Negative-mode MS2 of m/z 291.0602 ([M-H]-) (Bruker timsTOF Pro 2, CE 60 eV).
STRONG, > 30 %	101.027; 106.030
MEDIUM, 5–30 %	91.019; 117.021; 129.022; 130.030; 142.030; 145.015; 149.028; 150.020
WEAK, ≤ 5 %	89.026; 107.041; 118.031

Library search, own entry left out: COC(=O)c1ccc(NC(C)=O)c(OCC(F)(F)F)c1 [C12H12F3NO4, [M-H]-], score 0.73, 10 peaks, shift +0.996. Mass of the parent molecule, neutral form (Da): 292.0671. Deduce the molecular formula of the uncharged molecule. C11H11F3N2O4. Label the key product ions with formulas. 130.030 C8H4NO-; 129.022 C8H3NO-; 101.027 C7H3N-. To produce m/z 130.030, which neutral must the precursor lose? C3H6F3NO3. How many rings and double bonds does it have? 6. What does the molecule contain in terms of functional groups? ester; methoxy; urea; benzene ring; trifluoromethyl. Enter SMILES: COC(=O)c1ccc(NC(N)=O)c(OCC(F)(F)F)c1.
